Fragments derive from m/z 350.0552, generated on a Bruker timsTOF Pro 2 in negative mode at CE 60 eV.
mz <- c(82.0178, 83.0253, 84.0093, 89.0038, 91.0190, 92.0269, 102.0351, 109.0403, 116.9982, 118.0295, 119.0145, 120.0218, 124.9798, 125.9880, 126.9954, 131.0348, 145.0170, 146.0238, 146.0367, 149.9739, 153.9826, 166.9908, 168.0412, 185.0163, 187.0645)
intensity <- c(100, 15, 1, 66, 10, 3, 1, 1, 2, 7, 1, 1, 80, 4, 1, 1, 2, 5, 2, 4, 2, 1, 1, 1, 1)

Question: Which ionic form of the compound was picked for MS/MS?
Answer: [M-H]-
Question: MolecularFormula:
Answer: C15H14ClN3O5
Question: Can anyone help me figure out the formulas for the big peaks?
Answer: 124.9798 C6H2ClO-, 118.0295 C7H4NO-, 91.0190 C6H3O-, 89.0038 C6HO-, 83.0253 C3H3N2O-
Question: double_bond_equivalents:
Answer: 10
Question: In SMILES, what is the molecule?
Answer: O=C(NC1COCC1Oc1cn[nH]c1)c1cc(Cl)c2c(c1)OCO2
